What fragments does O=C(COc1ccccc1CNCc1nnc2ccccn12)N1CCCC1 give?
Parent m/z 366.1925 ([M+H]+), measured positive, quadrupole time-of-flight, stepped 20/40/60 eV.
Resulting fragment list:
70.066 6 C4H8N+
84.081 26 C5H10N+
91.055 18 C7H7+
93.070 4 C7H9+
112.076 14 C6H10NO+
120.056 7 C6H6N3+
121.065 37 C8H9O+
132.056 9 C7H6N3+
190.123 34 C12H16NO+
218.118 52 C13H16NO2+
247.145 100 C14H19N2O2+
366.193 33 C20H24N5O2+
CCS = 182.3
